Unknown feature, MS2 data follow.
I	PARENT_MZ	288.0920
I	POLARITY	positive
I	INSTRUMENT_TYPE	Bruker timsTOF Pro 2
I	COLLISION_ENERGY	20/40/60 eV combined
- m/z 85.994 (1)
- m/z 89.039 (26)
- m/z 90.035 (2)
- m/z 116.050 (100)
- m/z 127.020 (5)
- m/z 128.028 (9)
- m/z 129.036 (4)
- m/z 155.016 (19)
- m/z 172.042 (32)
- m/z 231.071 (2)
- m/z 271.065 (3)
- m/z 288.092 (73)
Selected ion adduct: [M+H]+
What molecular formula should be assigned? C13H13N5OS
Enter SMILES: Cc1nnc(SCc2ccc(C#N)cc2)n1CC(N)=O
